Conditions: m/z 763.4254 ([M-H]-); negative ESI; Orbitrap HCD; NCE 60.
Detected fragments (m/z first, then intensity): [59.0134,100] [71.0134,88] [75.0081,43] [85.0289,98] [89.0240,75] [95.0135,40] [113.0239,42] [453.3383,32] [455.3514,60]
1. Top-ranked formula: C41H64O13
2. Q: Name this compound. Momordin Ic
3. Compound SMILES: CC1(C)CCC2(C(=O)O)CCC3(C)C(=CCC4C5(C)CCC(OC6OC(C(=O)O)C(O)C(OC7OCC(O)C(O)C7O)C6O)C(C)(C)C5CCC43C)C2C1
4. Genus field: Momordica
